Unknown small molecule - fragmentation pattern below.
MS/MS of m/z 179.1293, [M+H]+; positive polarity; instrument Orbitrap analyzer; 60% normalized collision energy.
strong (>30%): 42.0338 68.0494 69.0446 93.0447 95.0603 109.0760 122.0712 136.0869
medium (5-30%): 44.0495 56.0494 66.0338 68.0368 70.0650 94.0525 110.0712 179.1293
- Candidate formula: C9H14N4
- Structure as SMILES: Cc1nccc(N2CCNCC2)n1
